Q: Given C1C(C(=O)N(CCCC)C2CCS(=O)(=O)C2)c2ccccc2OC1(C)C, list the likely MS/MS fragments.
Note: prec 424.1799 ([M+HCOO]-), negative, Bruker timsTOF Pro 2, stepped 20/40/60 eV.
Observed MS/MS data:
strong (>30%): 161.097 260.166
medium (5-30%): 378.176
weak (<5%): 106.043
